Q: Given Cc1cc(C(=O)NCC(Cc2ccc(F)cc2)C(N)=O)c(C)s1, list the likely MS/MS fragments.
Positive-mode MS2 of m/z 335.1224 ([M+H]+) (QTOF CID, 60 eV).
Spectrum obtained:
139.0218	100
111.0268	49
77.0388	20
67.0544	13
115.0544	9
70.9951	6
141.0178	6
109.0453	5
